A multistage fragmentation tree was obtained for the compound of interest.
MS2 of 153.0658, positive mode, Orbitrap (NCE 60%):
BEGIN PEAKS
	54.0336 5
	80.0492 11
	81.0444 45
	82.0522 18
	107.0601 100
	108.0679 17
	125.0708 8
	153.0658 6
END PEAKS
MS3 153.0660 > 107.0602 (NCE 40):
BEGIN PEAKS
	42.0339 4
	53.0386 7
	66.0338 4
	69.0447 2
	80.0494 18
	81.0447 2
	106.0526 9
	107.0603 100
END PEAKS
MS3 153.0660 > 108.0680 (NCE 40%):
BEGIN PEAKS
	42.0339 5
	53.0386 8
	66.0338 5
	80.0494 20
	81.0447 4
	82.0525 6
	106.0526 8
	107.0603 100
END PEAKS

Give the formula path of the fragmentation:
C7H9N2O2+ -(CH2O2)-> C6H7N2+
C7H9N2O2+ -(CHO2)-> C6H8N2+
Selected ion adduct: [M+H]+. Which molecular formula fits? C7H8N2O2. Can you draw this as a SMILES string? O=C(O)C1CCc2nccn21.
